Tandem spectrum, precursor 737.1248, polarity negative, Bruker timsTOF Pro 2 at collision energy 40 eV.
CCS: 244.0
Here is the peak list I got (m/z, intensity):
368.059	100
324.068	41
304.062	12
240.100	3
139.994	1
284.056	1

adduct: [2M-H]-
formula: C14H15F4NO4S
precursor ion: C28H29F8N2O8S2-
fragments: 324.068 C13H14F4NO2S-, 304.062 C13H13F3NO2S-
groups: carboxylic acid; sulfonamide; benzene ring; trifluoromethyl; aryl fluoride
smiles: FC(F)(F)C1CCCCC1NS(=O)(=O)c1ccc(C(=O)O)cc1F
